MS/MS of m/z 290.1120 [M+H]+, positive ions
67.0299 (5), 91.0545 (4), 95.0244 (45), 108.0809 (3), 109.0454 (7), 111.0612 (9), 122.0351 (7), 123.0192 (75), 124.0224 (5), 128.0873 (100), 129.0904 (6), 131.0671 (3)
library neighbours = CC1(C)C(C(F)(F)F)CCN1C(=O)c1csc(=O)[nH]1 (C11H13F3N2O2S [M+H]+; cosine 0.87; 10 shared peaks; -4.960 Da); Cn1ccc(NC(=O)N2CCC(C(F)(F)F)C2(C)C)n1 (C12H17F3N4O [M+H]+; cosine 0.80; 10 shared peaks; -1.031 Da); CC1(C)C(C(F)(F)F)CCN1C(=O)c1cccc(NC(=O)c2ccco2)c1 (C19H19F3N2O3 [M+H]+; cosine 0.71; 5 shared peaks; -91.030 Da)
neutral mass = 289.1038
candidate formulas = C8H16N7O3P (-1.7 ppm), C12H14F3N3O2 (+3.2 ppm), C12H17F2N3OS (-4.6 ppm), C8H21FN3O3PS (+7.6 ppm), C9H15N5O6 (+8.6 ppm); 29 CHNOPSFCl formulas within 10 ppm
formula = C12H14F3N3O2
fragments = 131.0671 C7H9F2+, 128.0873 C7H11FN+, 123.0192 C5H3N2O2+, 122.0351 C5H4N3O+, 95.0244 C4H3N2O+
smiles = CC1(C)C(C(F)(F)F)CCN1C(=O)c1ccc(=O)[nH]n1
instrument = Bruker timsTOF Pro 2
collision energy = 40 eV
